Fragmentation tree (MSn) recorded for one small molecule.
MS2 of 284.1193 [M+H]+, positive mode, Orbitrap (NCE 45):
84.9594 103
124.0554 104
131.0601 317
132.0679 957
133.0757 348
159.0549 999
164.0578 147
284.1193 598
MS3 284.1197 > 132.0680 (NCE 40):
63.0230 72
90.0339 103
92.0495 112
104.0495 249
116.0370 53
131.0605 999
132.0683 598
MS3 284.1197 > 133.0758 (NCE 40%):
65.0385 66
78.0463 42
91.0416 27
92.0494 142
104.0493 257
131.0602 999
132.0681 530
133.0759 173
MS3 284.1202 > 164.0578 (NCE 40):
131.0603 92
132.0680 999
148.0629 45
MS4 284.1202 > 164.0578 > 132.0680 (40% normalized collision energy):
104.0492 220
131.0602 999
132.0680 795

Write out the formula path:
C16H15FN3O+ -(C8H7FNO)-> C8H8N2+
C16H15FN3O+ -(C8H6FNO)-> C8H9N2+
formula: C16H14FN3O
smiles: Cc1ccc(F)cc1NC(=O)c1ccc2c(c1)ncn2C
